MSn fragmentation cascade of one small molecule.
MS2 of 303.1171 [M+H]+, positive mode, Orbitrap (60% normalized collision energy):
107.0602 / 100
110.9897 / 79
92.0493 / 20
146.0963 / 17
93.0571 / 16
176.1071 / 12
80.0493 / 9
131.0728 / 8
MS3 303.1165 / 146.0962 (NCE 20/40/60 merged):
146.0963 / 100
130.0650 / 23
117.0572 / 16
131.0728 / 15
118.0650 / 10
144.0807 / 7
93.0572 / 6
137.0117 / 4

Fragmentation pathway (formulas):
C16H19N2O2S+, minus C6H7NO2S gives C10H12N+
Formula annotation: C16H18N2O2S. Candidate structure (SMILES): O=C(NC(c1cccnc1)C1CCOCC1)c1ccsc1.
